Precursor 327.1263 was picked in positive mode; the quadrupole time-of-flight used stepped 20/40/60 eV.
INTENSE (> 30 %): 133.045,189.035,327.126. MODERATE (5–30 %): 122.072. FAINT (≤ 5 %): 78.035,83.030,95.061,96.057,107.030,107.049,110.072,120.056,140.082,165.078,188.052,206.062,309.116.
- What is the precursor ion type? [M+H]+
- Which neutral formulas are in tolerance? C10H15FN10S (+1.3 ppm), C16H20ClFN2O2 (-2.2 ppm), C17H15FN4O2 (+3.4 ppm), C8H18F4N4O5 (-7.1 ppm), C16H19FO6 (+7.5 ppm); 54 CHNOPSFCl formulas within 10 ppm
- Anyone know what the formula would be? C17H15FN4O2
- Determine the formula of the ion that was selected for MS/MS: C17H16FN4O2+
- Top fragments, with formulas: 189.035 C11H6FO2+, 133.045 C9H6F+, 122.072 C6H8N3+
- Functional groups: amide; benzene ring; furan; aryl fluoride
- Which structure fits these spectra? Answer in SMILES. O=C(NC1CCc2ncnn2C1)c1ccc(-c2ccccc2F)o1
